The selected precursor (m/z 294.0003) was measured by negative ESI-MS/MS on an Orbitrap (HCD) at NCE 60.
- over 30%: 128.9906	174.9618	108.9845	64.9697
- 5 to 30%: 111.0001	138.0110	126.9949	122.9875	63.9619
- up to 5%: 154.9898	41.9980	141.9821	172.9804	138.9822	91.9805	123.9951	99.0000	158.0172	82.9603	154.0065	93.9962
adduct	[M-H]-
formula	C10H11ClFNO4S
smiles	CN(CCC(=O)O)S(=O)(=O)c1ccc(Cl)cc1F
